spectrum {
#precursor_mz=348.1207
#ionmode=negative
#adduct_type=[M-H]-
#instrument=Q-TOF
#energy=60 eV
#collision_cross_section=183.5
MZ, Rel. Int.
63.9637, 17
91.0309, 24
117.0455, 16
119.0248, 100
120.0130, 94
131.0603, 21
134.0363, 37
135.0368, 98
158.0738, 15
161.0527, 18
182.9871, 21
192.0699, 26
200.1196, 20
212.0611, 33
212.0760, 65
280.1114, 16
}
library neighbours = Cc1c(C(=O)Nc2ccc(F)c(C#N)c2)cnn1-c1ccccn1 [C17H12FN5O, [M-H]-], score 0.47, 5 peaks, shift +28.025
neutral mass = 349.1272
candidate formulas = C14H21F2N3O3S (+2.3 ppm), C11H20ClN7O4 (+4.1 ppm), C8H22Cl2FN9O (-8.2 ppm), C13H20F5NO4 (-9.4 ppm); 73 CHNOPSFCl formulas within 10 ppm
formula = C14H21F2N3O3S
groups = amide, sulfonamide, pyridine
smiles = CC(C)(C)NS(=O)(=O)c1ccc(NC(=O)C(C)(C)C(F)F)nc1
